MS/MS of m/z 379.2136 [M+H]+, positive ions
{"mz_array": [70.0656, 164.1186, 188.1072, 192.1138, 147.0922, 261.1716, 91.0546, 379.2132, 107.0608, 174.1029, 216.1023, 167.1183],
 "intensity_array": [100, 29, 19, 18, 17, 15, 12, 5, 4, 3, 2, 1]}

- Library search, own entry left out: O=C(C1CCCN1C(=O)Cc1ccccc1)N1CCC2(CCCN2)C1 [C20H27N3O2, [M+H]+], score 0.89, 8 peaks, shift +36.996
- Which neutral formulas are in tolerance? C13H28FN8O2P (+1.7 ppm), C22H26N4O2 (+2.0 ppm), C18H32ClFN2O3 (-5.9 ppm), C19H32F2O3S (+6.1 ppm); 52 CHNOPSFCl formulas within 10 ppm
- Which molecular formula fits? C22H26N4O2
- Write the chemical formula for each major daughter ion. 261.1716 C14H21N4O+, 192.1138 C10H14N3O+, 188.1072 C12H14NO+, 164.1186 C9H14N3+, 147.0922 C9H11N2+, 107.0608 C6H7N2+, 91.0546 C7H7+, 70.0656 C4H8N+
- how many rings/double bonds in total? 12
- Molecular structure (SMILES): O=C(NC1CCN(c2ccccn2)C1)C1CCCN1C(=O)Cc1ccccc1
- Instrument: Bruker timsTOF Pro 2
- Energy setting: 40 eV
- CCS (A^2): 185.9
